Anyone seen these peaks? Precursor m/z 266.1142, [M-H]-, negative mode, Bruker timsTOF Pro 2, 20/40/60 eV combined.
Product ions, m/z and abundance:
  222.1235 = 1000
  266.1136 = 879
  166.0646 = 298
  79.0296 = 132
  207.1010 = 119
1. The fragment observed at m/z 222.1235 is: C11H16N3O2-
2. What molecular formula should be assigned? C12H17N3O4
3. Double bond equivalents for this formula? 6
4. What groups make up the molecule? carboxylic acid, amide, methoxy, piperidine, pyrazole
5. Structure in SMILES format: COc1cc(C(=O)N2CCCC(C(=O)O)C2)nn1C
